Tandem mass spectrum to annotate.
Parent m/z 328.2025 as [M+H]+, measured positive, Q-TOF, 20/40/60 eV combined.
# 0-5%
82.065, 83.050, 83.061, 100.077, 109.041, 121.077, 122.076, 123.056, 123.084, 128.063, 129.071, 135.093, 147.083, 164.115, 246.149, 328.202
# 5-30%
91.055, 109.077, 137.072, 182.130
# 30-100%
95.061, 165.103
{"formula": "C19H25N3O2", "smiles": "Cn1cc(C2OCCCC2NC(=O)CCCc2ccccc2)cn1"}
